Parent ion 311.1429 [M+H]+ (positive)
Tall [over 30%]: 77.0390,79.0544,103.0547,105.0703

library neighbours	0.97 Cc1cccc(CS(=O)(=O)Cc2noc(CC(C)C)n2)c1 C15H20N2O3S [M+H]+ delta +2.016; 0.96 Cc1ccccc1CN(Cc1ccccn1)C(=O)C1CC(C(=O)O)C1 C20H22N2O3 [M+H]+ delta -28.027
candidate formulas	C15H22N2O3S (+1.6 ppm), C12H23FN2O4S (-2.0 ppm), C12H20F6O2 (-3.6 ppm), C13H27O4PS (-3.7 ppm), C9H23N6O2PS (+5.0 ppm); 37 CHNOPSFCl formulas within 10 ppm
formula	C15H22N2O3S
fragments	105.0703 C8H9+; 103.0547 C8H7+; 77.0390 C6H5+
rdbe	6
smiles	CC(c1ccccc1)N(C)CC(=O)NC1CCS(=O)(=O)C1
instrument	Bruker timsTOF Pro 2
collision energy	60 eV
ccs	174.7
